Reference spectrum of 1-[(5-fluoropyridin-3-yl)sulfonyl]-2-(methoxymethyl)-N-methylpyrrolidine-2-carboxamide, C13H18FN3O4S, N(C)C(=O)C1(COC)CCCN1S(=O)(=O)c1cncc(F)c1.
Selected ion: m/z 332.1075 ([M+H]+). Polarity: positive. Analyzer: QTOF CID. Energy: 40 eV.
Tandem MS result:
114.092 / 100 <C6H12NO+>
112.076 / 72 <C6H10NO+>
82.066 / 42 <C5H8N+>
96.025 / 41 <C5H3FN+>
80.051 / 29
98.061 / 27 <C5H8NO+>
83.074 / 18 <C5H9N+>
243.061 / 9 <C10H12FN2O2S+>
84.081 / 9 <C5H10N+>
85.066 / 9 <C5H9O+>
97.053 / 4 <C5H7NO+>
68.051 / 3 <C4H6N+>
140.095 / 3 <C7H12N2O+>
76.020 / 3
139.088 / 3
159.987 / 2 <C5H3FNO2S+>
